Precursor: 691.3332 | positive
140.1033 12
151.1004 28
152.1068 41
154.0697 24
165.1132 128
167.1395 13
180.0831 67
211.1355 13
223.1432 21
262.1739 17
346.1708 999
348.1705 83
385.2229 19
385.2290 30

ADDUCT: [2M+H]+
FORMULA: C17H23N5OS
FRAGMENTS: 346.1708 C17H24N5OS+, 165.1132 C8H13N4+, 152.1068 C9H14NO+
SMILES: CCc1nnc2n1CCN(CC(=O)N1CCCC1c1cccs1)C2
INSTRUMENT: Bruker timsTOF Pro 2
COLLISION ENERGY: 60 eV
CCS: 263.7
